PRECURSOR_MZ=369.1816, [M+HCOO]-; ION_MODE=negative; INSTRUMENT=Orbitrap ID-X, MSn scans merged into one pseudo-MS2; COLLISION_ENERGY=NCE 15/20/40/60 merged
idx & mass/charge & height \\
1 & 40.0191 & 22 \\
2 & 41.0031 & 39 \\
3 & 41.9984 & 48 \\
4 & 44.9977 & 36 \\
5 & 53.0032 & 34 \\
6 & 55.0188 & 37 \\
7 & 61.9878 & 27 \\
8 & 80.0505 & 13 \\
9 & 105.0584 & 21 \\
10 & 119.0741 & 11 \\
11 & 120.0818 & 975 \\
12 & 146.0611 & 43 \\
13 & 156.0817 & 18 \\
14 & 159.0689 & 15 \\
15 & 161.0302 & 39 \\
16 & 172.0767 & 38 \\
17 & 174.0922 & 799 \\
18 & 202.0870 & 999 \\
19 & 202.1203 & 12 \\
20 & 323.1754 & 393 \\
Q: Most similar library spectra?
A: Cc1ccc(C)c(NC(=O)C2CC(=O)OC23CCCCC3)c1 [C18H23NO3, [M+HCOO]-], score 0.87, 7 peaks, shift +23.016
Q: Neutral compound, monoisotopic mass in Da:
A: 324.1838
Q: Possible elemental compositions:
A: C12H28N4O4S (+0.8 ppm), C20H24N2O2 (-1.2 ppm), C12H26ClFN6O (-2.1 ppm), C14H30Cl2N4 (-4.2 ppm), C17H25FN2O3 (-4.7 ppm); 13 CHNOPSFCl formulas within 5 ppm
Q: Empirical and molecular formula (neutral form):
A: C20H24N2O2
Q: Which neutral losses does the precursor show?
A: CH2O2 (formic acid from the adduct) to 323.1754
Q: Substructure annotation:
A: amide, benzene ring
Q: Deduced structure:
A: Cc1cc(C)cc(NC(=O)CCC(=O)Nc2cc(C)cc(C)c2)c1
